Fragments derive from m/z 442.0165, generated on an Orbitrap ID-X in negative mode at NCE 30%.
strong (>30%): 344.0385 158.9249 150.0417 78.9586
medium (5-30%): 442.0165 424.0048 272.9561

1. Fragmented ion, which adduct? [M-H]-
2. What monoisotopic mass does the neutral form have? 443.0243
3. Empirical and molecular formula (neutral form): C10H15N5O11P2
4. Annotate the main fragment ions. 424.0048 C10H12N5O10P2-, 344.0385 C10H11N5O7P-, 158.9249 HO6P2-, 150.0417 C5H4N5O-, 78.9586 O3P-
5. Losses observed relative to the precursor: H2O (water) to 424.0048, H3O4P (phosphoric acid) to 344.0385
6. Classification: Purine nucleotides / Purine ribonucleotides
7. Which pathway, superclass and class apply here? Carbohydrates; Nucleosides
8. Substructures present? alcohol; phosphate; imidazole; pyrimidine
9. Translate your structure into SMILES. n1c(N)[nH]c2c(ncn2C2OC(COP(=O)(O)OP(=O)(O)O)C(O)C2O)c1=O
10. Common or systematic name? Guanosine Diphosphate
11. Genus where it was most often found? Homo
